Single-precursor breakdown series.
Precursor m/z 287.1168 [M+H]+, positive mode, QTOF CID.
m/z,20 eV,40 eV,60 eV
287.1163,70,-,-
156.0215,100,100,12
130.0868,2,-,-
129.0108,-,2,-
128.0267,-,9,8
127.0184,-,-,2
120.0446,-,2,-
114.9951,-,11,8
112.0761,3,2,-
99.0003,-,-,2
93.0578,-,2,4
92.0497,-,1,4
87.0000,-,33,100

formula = C13H19ClN2O3
smiles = COc1ncc(CN2CC(CO)C(CO)C2)cc1Cl
